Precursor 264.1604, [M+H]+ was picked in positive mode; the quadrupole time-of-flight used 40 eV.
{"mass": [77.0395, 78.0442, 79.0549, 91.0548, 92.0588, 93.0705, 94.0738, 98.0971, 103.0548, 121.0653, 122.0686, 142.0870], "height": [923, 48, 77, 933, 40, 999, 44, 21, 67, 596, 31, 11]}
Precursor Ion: C15H22NO3+
Formula: C15H21NO3
Rdbe: 6
Smiles: CC1CC(C(=O)O)CN(Cc2ccc(CO)cc2)C1
